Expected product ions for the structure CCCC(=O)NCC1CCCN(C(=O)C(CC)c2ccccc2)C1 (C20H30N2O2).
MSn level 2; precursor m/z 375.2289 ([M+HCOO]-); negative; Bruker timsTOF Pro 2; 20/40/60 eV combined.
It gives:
86.059   4 | 164.085   8 | 183.151   57 | 198.031   9 | 329.223   100
Ion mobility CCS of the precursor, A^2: 191.8
